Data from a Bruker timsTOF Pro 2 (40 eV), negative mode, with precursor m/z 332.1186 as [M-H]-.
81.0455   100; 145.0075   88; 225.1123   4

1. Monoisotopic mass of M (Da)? 333.1259
2. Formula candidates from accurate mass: C15H19N5O2S (-0.2 ppm), C13H21FN3O4P (+1.5 ppm), C12H26ClFNO4P (-4.0 ppm); 55 CHNOPSFCl formulas within 10 ppm
3. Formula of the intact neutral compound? C15H19N5O2S
4. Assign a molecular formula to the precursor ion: C15H18N5O2S-
5. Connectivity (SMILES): Cn1cc(S(=O)(=O)Nc2ccc3[nH]c(C(C)(C)C)nc3c2)cn1
